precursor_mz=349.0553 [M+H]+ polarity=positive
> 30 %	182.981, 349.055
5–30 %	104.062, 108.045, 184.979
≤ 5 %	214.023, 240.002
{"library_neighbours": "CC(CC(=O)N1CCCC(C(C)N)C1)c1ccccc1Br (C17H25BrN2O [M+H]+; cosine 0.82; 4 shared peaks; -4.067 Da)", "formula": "C16H17BrN2O2", "fragments": "182.981 C8H8Br+, 108.045 C6H6NO+, 104.062 C8H8+", "rdbe": "9", "smiles": "CN(CCc1ccc(Br)cc1)C(=O)c1cc(C2CC2)no1", "instrument": "Bruker timsTOF Pro 2", "collision_energy": "20 eV", "ccs": "168.4"}
